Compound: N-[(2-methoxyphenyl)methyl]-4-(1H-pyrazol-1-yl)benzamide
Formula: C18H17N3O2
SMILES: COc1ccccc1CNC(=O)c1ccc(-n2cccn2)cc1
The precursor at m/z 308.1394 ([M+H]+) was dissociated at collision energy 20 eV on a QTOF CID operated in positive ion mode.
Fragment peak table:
# +++, above 30% of base peak
171.056, 121.066
# ++, 5-30%
91.055
# +, below 5%
93.071
